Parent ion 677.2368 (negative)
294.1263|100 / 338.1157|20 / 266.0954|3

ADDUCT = [2M-H]-
NEUTRAL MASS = 339.1219
FORMULA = C18H17N3O4
FRAGMENTS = 338.1157 C18H16N3O4-; 294.1263 C17H16N3O2-; 266.0954 C15H12N3O2-
SMILES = O=C(NCc1c(C(=O)O)oc2ccccc12)c1cnn(C2CCC2)c1
INSTRUMENT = Bruker timsTOF Pro 2
COLLISION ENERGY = 40 eV
CCS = 245.5
